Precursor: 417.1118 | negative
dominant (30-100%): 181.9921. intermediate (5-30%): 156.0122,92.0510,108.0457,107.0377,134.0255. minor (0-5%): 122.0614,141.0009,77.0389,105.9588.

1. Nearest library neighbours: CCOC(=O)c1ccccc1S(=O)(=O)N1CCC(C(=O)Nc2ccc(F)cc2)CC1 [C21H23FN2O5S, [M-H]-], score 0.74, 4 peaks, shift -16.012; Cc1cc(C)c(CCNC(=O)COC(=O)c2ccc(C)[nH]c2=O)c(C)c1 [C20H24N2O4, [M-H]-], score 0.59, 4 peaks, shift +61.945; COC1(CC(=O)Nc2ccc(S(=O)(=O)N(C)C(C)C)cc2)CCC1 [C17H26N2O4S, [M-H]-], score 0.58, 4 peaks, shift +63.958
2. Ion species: [M-H]-
3. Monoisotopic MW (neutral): 418.1199
4. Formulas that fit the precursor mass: C20H22N2O6S (-1.9 ppm), C19H12F2N10 (-5.7 ppm), C14H23F4N4O2PS (-5.9 ppm), C25H23O2PS (+8.2 ppm); 224 CHNOPSFCl formulas within 10 ppm
5. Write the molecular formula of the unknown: C20H22N2O6S
6. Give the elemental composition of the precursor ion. C20H21N2O6S-
7. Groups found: ester; amide; phenol; methoxy; sulfonamide; benzene ring; piperidine
8. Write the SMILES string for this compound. COC(=O)c1ccccc1S(=O)(=O)N1CCC(C(=O)Nc2cccc(O)c2)CC1
9. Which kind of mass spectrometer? Bruker timsTOF Pro 2
10. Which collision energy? 60 eV
11. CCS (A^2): 195.4
